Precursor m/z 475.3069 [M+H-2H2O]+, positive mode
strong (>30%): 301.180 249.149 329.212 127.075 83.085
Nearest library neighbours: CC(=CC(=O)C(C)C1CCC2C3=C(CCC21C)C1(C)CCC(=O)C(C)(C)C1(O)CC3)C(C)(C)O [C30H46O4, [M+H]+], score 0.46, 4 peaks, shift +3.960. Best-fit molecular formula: C28H46O8. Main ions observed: 329.212 C21H29O3+, 301.180 C19H25O3+, 249.149 C15H21O3+, 83.085 C6H11+. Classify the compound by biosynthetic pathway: Terpenoids / Steroids. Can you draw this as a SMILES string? CC(CC(O)C(C)(O)C1CCC2(O)C3=CC(=O)C4CC(O)C(O)CC4(C)C3CCC12C)C(C)(O)CO. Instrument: Orbitrap ID-X. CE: NCE 30.
